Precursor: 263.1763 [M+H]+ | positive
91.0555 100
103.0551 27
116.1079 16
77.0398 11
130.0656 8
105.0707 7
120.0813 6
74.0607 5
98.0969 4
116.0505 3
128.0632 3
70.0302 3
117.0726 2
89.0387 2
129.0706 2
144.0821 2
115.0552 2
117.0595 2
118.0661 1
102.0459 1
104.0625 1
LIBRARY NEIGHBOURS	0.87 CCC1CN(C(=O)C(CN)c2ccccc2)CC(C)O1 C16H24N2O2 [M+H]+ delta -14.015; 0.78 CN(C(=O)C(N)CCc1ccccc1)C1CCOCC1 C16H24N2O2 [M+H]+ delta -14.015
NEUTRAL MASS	262.1681
FORMULA	C15H22N2O2
PRECURSOR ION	C15H23N2O2+
FRAGMENTS	130.0656 C9H8N+; 120.0813 C8H10N+; 116.1079 C6H14NO+; 105.0707 C8H9+; 103.0551 C8H7+; 91.0555 C7H7+; 77.0398 C6H5+; 74.0607 C3H8NO+
DIAGNOSTIC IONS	91.0555 = benzyl/tropylium; 77.0398 = phenyl
RDBE	6
GROUPS	amide, primary amine, benzene ring, morpholine
SMILES	CCC1CN(C(=O)C(CN)c2ccccc2)CCO1
INSTRUMENT	Bruker timsTOF Pro 2
COLLISION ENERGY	60 eV
CCS	164.3
